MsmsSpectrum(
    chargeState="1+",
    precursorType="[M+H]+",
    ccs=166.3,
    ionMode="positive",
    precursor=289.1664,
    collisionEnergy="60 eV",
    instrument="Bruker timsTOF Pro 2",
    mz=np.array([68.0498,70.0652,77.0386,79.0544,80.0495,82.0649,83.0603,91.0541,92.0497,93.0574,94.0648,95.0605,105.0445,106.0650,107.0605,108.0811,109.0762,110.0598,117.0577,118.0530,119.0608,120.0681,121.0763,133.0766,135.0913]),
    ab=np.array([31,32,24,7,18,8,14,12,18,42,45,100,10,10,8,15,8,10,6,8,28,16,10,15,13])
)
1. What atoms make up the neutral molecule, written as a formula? C15H20N4O2
2. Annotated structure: Cc1noc(C)c1CC(=O)N1CCCC1c1cnn(C)c1
